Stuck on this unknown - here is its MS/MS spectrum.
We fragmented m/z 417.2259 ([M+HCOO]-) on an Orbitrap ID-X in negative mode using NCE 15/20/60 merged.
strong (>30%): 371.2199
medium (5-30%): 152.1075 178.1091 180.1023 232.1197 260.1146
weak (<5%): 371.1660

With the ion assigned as [M+HCOO]-, the free molecule has mass 417.2259 - 44.9982 = 372.2277.
Filtering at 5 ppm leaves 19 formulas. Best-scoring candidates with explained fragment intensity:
C19H28N6O2 +0.9 ppm, 98%
C14H29ClN10 +3.2 ppm, 87%
C18H32N2O6 +4.5 ppm, 98%
The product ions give C19H28N6O2 and C18H32N2O6 the same support; formula: C19H28N6O2 (+0.9 ppm, RDBE 9).
Top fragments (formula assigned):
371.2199 C19H27N6O2-, loss of formic acid from the adduct (CH2O2)
260.1146 C12H14N5O2-, loss of C8H15NO2
232.1197 C11H14N5O-, loss of C9H15NO3
180.1023 C10H14NO2-, loss of C10H15N5O2
152.1075 C9H14NO-, loss of C11H15N5O3
Substructure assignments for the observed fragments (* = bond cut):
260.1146 *C(=O)CC(*)C(=O)Nc1cnc(N2CCNCC2)nc1
152.1075 *CC(=O)N(C*)C1CCCCC1
Structure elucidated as O=C(Nc1cnc(N2CCNCC2)nc1)C1CC(=O)N(C2CCCCC2)C1; its formula is C19H28N6O2.
